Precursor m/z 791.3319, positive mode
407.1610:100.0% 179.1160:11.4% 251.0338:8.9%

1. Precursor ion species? [2M+Na]+
2. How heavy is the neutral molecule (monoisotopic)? 384.1710
3. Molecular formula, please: C19H21FN6O2
4. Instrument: Bruker timsTOF Pro 2
5. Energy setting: stepped 20/40/60 eV
6. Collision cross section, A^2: 269.4
